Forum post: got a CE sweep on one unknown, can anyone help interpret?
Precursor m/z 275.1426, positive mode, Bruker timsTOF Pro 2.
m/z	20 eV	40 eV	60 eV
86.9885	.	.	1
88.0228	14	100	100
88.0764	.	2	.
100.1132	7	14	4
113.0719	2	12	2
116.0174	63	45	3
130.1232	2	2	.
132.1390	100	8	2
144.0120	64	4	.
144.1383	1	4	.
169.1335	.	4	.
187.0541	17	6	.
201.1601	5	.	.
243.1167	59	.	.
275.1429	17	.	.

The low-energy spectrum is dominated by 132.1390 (C7H18NO+), the high-energy spectrum by 88.0228 (C3H6NS+).
1. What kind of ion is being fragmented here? [M+H]+
2. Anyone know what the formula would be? C12H22N2O3S
3. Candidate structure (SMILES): COCCN(CC(C)C)C(=O)CN1CSCC1=O
